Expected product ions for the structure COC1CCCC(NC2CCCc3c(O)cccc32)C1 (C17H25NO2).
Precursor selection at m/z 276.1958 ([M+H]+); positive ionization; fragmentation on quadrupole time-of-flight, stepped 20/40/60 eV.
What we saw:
HIGH [> 30 %]	147.081
MID [5–30 %]	91.055, 98.097, 107.050, 119.086, 130.123, 132.057
LOW [≤ 5 %]	81.070
Ion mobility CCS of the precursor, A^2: 167.4
